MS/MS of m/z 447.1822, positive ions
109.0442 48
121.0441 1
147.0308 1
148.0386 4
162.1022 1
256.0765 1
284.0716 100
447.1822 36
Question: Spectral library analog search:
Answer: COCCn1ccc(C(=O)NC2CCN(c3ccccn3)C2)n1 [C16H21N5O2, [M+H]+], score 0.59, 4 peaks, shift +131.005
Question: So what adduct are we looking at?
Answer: [M+H]+
Question: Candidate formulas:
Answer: C25H23FN4O3 (-1.1 ppm), C12H28ClF5N8S (-3.8 ppm), C21H32Cl2F4O (-3.8 ppm); 105 CHNOPSFCl formulas within 5 ppm
Question: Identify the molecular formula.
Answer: C25H23FN4O3
Question: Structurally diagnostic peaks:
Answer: 109.0442 = fluorobenzyl
Question: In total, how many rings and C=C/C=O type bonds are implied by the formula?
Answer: 16
Question: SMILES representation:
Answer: O=C(c1ccc2c(c1)N(Cc1ccc(F)cc1)C(=O)CO2)N1CCN(c2ccccn2)CC1
Question: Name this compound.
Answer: 4-[(4-FLUOROPHENYL)METHYL]-6-[4-(PYRIDIN-2-YL)PIPERAZINE-1-CARBONYL]-3,4-DIHYDRO-2H-1,4-BENZOXAZIN-3-ONE
Question: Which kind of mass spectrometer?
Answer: Orbitrap ID-X
Question: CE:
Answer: stepped or merged NCE 20/30/60
